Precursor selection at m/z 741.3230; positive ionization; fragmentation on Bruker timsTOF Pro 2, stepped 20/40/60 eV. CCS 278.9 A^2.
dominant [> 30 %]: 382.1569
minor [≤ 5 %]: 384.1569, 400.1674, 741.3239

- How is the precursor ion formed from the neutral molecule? [2M+Na]+
- Chemical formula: C19H25N3O2S
